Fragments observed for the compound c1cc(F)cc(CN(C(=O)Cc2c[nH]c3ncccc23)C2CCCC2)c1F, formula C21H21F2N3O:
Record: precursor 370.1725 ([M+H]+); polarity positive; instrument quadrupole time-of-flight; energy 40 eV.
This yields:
mass/charge: 127.0362, 131.0613, 132.0688, 133.0762, 159.0563, 210.1102, 212.1262, 257.0893, 302.1111, 370.1736
rel. int.: 13, 100, 55, 18, 34, 22, 3, 2, 61, 89
label: C7H5F2+, -, -, C8H9N2+, C9H7N2O+, C12H14F2N+, C12H16F2N+, -, C16H14F2N3O+, C21H22F2N3O+
Ion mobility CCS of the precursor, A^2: 191.2
